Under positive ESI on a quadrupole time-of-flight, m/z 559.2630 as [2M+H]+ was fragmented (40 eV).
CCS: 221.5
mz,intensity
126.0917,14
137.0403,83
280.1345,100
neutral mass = 279.1271
formula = C15H18FNO3
smiles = CCN1CC(COC(=O)c2cc(C)cc(F)c2)CC1=O
